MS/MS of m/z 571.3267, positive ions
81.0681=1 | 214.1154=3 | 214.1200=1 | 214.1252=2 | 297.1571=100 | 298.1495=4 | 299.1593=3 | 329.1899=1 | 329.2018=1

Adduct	[2M+Na]+
Formula	C16H22N2O2
Smiles	O=C(NC1CC1)N(CCc1ccccc1)C1CCOC1
Instrument	Bruker timsTOF Pro 2
Collision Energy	60 eV
Ccs	236.9
